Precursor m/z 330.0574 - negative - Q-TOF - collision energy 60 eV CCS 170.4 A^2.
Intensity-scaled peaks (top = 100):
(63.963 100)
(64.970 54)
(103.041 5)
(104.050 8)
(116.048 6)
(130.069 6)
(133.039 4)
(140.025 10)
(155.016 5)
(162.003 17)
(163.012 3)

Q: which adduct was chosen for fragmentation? [M-H]-
Composition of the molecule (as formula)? C14H18ClNO4S
Report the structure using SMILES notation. Cc1ccc(Cl)c(S(=O)(=O)N2CCCCC2CC(=O)O)c1
